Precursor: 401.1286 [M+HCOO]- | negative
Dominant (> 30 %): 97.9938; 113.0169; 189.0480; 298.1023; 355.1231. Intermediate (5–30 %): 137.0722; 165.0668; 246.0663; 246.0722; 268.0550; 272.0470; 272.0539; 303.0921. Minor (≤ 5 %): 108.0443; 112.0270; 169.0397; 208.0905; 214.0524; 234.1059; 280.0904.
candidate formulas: C16H22FN2O4P (+0.8 ppm), C18H20N4O2S (-0.8 ppm), C20H21ClN2O2 (+3.5 ppm), C11H14F2N10O2 (+9.7 ppm); 80 CHNOPSFCl formulas within 10 ppm
formula: C18H20N4O2S
fragments: 355.1231 C18H19N4O2S-; 298.1023 C16H16N3OS-; 189.0480 C10H9N2S-; 165.0668 C8H9N2O2-; 113.0169 C4H5N2S-
groups: amide, thioether, benzene ring, imidazole, alkyne
name: 2-[N-(but-2-yn-1-yl)-1-{3-[2-(methylsulfanyl)-1H-imidazol-1-yl]phenyl}formamido]-N-methylacetamide
smiles: CC#CCN(CC(=O)NC)C(=O)c1cccc(-n2ccnc2SC)c1
instrument: Bruker timsTOF Pro 2
collision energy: 20/40/60 eV combined
ccs: 267.7
